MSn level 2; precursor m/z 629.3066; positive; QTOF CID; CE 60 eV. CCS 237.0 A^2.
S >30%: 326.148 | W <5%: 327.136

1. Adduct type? [2M+Na]+
2. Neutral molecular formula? C16H21N3O3
3. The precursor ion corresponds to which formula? C32H42N6NaO6+
4. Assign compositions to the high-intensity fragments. 326.148 C16H21N3NaO3+
